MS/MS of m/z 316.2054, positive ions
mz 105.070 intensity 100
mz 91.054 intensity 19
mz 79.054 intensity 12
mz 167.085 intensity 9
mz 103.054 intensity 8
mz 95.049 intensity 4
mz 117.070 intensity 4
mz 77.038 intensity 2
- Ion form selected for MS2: [M+H]+
- Candidate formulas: C15H29N3O2S (+0.2 ppm), C13H23F2N7 (-0.6 ppm), C15H26F5N (-1.3 ppm), C23H25N (-1.8 ppm), C12H27F2N3O4 (+3.7 ppm); 6 CHNOPSFCl formulas within 5 ppm
- What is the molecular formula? C23H25N
- Deduced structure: CC(NCCC(c1ccccc1)c1ccccc1)c1ccccc1
- Putative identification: fendiline
- MS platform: Orbitrap ID-X
- Energy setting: NCE 60
